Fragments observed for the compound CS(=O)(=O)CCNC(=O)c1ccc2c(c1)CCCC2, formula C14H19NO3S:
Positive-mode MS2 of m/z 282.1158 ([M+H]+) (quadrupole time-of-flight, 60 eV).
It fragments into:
(91.0544 100);(103.0552 6);(105.0703 3);(115.0545 15);(116.0622 35);(128.0624 7);(129.0702 16);(131.0856 15);(159.0814 11)
